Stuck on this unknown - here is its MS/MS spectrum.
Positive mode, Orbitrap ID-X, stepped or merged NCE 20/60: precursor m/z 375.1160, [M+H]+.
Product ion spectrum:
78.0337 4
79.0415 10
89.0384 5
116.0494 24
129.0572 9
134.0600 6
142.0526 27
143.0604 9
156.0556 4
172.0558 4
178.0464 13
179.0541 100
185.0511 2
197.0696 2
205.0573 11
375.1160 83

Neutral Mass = 374.1092
Precursor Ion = C20H13F2N6+
Fragments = 179.0541 C10H7F2N+; 178.0464 C10H6F2N+; 78.0337 C5H4N+
Formula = C20H12F2N6
Rdbe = 17
Groups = benzene ring; pyridine
Smiles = c1cc(C(F)(F)c2nnc3ccc(-c4ccncc4)nn23)cc2cccnc12
